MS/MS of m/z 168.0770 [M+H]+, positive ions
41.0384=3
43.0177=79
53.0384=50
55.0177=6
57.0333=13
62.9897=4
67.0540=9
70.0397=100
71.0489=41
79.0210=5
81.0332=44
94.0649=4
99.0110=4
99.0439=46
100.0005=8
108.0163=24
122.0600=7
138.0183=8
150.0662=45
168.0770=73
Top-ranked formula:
C7H9N3O2
State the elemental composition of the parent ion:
C7H10N3O2+
Which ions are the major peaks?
70.0397 C2H4N3+, 53.0384 C4H5+, 43.0177 C2H3O+
How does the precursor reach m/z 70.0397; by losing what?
C5H6O2
Annotation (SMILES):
O=C(O)C1CC(n2ccnn2)C1
Which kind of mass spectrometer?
Orbitrap ID-X
Collision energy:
NCE 20/30/60 merged
